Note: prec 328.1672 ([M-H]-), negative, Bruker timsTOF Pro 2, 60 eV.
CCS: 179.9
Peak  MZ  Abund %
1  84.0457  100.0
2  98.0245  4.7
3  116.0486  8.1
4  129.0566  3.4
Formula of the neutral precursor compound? C18H23N3O3. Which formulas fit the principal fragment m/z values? 98.0245 C4H4NO2-; 84.0457 C4H6NO-. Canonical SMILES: C1CCN(CCC2CN(C(=O)CC(=O)NC)c3ccccc32)C1=O.
